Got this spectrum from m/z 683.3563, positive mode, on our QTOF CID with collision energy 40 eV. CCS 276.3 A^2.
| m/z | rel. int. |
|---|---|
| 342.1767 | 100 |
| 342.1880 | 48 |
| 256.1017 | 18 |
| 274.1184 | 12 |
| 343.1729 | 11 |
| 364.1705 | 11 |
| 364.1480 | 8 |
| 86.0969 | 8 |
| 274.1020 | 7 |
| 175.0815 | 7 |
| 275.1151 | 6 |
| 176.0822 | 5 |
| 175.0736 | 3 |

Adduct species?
[2M+H]+
Provide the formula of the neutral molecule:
C19H23N3O3
Can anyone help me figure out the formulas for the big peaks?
274.1184 C14H16N3O3+, 176.0822 C9H10N3O+, 86.0969 C5H12N+
Deduced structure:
O=C(Cc1noc(-c2ccc(OCC3CC3)cc2)n1)NC1CCCC1
